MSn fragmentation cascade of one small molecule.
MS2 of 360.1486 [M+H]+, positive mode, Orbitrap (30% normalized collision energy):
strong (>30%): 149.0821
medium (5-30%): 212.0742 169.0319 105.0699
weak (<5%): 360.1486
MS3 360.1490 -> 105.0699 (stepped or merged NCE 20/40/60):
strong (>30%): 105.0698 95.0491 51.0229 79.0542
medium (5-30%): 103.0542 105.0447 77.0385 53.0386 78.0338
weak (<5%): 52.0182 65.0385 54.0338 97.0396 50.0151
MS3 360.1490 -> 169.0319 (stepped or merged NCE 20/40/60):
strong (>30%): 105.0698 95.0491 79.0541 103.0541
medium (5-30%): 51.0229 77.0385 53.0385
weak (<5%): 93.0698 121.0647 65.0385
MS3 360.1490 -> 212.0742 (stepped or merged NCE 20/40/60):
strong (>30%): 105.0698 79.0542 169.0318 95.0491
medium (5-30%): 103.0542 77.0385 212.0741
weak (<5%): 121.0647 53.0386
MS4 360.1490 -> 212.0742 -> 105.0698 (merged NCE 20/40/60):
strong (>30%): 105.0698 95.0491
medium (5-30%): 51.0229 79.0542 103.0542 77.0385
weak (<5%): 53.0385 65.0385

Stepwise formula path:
C17H22N5O2S+ -(C9H13N5O2S)-> C8H9+
C17H22N5O2S+ -(C9H13N5)-> C8H9O2S+
C17H22N5O2S+ -(C7H8N4)-> C10H14NO2S+ -(C2H5NO2S)-> C8H9+
Q: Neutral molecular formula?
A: C17H21N5O2S
Q: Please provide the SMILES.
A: Cc1cc2c(NC(C)c3cccc(S(=O)(=O)N(C)C)c3)nccn2n1
